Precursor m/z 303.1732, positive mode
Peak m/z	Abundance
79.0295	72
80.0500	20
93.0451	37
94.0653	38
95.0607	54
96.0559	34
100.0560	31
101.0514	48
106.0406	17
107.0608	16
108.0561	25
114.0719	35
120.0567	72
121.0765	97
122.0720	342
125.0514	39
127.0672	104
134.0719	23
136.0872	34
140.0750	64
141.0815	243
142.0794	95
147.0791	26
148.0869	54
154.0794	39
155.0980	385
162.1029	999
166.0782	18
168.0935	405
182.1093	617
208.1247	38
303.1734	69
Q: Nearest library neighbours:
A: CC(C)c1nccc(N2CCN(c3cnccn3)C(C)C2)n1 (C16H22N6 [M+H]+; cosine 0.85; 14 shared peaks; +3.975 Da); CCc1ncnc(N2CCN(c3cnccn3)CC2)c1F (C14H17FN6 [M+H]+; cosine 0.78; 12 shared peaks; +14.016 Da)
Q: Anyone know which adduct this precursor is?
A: [M+H]+
Q: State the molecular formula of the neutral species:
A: C15H19FN6
Q: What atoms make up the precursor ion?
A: C15H20FN6+
Q: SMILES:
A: Cc1nc(C)c(F)c(N2CCN(c3cnccn3)C(C)C2)n1
Q: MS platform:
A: Bruker timsTOF Pro 2
Q: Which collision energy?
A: 40 eV
Q: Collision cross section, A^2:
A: 172.0
